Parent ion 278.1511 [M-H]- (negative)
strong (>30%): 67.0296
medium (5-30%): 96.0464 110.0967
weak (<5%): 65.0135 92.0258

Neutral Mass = 279.1583
Formula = C14H21N3O3
Smiles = C1CCC1(NC(=O)c1ccnn1C(CC)CC)C(=O)O
Instrument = Bruker timsTOF Pro 2
Collision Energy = 60 eV
Ccs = 171.5
